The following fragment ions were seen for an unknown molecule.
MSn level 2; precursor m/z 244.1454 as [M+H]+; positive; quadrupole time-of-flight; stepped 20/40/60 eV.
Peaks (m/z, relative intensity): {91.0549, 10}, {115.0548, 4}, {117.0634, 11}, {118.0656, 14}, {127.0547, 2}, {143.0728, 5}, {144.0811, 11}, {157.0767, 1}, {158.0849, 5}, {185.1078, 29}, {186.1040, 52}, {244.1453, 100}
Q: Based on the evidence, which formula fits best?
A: C14H17N3O
Q: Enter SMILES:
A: CC(=O)NC(C)c1ccc(-n2ccnc2C)cc1
